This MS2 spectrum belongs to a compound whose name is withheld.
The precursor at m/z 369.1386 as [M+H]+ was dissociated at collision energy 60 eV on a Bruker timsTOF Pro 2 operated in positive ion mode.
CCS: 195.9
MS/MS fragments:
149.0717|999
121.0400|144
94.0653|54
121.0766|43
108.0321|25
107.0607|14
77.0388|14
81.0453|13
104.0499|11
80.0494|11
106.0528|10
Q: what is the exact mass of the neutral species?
368.1307
Which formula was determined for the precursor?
C19H21N4O2S+
Key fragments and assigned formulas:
149.0717 C8H9N2O+; 121.0766 C7H9N2+; 121.0400 C6H5N2O+
Annotation, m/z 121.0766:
C7H9N2+
Determine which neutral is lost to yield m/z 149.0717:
C11H12N2OS
What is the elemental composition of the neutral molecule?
C19H20N4O2S
Compute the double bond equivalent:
12
Groups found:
amide; methoxy; benzene ring; pyrazole; thiazole
Report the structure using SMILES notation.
COc1ccc(-c2nc(NC(=O)c3cnn4c3CCCC4)sc2C)cc1
